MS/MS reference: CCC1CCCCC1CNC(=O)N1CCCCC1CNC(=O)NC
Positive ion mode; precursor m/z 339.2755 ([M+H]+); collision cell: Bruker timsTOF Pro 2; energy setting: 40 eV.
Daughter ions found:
strong (>30%): 98.0968 [C6H12N+] 115.1235 [C6H15N2+] 141.1031 [C7H13N2O+]
medium (5-30%): 172.1444 [C8H18N3O+]
weak (<5%): 81.0701 [C6H9+] 96.0813 [C6H10N+] 113.1074 [C6H13N2+] 265.2272 [C16H29N2O+]
